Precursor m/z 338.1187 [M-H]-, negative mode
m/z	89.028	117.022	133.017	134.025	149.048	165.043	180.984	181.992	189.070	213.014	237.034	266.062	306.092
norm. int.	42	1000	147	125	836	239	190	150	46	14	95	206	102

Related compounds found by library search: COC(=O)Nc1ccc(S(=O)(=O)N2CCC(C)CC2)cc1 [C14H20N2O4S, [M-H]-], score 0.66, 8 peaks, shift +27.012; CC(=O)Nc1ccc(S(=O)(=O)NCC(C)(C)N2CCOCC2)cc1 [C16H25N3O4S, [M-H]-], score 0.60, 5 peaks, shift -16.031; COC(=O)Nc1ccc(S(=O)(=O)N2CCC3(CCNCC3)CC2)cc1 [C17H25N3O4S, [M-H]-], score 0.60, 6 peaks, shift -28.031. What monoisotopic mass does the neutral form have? 339.1253. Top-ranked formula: C15H21N3O4S. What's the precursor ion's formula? C15H20N3O4S-. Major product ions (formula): 266.062 C11H12N3O3S-; 181.992 C7H4NO3S-; 149.048 C8H7NO2-; 133.017 C7H3NO2-; 117.022 C7H3NO-. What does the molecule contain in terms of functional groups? methoxy, secondary amine, sulfonamide, carbamate, benzene ring, pyrrolidine. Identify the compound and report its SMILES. COC(=O)Nc1ccc(S(=O)(=O)N(C2CC2)C2CCNC2)cc1. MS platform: Bruker timsTOF Pro 2. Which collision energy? 40 eV. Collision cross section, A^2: 181.1.
